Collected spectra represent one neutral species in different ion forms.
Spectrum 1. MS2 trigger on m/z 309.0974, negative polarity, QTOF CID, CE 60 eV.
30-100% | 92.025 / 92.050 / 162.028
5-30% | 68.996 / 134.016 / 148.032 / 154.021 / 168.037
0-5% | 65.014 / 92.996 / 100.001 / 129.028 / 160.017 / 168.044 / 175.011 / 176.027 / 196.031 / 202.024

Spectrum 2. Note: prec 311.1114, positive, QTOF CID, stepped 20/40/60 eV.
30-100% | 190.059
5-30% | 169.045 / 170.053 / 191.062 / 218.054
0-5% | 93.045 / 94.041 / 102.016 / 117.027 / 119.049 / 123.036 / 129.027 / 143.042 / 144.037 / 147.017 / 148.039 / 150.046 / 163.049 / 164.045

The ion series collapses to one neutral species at 310.1047 from 309.0974 as [M-H]-, 310.1041 from 311.1114 as [M+H]+.
FORMULA: C14H13F3N4O
FRAGMENTS: from the [M+H]+ precursor, 218.054 C8H7F3N3O+; 190.059 C7H7F3N3+; 170.053 C7H6F2N3+; 164.045 C5H5F3N3+; 144.037 C5H4F2N3+
SMILES: CC(Nc1nccc(C(F)(F)F)n1)C(=O)Nc1ccccc1
